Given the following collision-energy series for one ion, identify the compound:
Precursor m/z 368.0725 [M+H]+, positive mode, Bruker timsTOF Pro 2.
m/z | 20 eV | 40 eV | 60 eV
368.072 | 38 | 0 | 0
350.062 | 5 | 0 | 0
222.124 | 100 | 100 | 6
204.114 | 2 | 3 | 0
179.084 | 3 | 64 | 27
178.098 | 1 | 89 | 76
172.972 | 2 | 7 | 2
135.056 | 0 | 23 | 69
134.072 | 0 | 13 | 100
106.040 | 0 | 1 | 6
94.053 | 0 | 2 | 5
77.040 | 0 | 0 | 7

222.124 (C11H16N3O2+) dominates at low energy and 134.072 (C7H8N3+) at high energy.
Main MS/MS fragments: 222.124 C11H16N3O2+, 178.098 C9H12N3O+, 135.056 C7H7N2O+, 134.072 C7H8N3+. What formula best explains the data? C14H18BrN5O2. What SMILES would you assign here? CC1Cc2c(C(=O)NCCn3cc(Br)cn3)n[nH]c2C(C)O1.
